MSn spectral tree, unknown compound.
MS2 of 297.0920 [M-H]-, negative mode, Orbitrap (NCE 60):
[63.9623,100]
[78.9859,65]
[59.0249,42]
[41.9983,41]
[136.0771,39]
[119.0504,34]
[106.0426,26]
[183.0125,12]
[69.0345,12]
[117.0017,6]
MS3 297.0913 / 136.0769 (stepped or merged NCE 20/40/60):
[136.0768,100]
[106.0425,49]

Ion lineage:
C13H17N2O4S-, minus C5H7NO3S gives C8H10NO-
Formula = C13H18N2O4S
Smiles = O=C(NCCc1ccc(O)cc1)NC1CCS(=O)(=O)C1
